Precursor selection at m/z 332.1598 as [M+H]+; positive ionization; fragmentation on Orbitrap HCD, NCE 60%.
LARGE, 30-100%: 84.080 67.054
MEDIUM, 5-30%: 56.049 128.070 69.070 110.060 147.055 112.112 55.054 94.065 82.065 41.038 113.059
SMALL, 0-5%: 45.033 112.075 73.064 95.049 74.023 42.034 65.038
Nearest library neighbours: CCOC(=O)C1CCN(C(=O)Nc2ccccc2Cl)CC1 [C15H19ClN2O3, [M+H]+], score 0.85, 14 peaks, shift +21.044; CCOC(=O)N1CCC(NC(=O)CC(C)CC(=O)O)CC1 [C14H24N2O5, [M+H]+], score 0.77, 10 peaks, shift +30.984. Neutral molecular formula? C17H21N3O4. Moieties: ester; methoxy; benzene ring; piperidine. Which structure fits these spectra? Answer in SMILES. CCOC(=O)C1CCN(c2nc(-c3ccc(OC)cc3)no2)CC1.
